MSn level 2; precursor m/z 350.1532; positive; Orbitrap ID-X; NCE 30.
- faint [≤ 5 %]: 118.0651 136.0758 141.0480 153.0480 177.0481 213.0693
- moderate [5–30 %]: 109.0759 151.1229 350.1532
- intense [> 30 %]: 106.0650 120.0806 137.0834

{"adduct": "[M+H]+", "formula": "C17H23N3O3S", "smiles": "Cn1cc(S(=O)(=O)N(CCO)c2ccccc2)c(C2CCCC2)n1"}
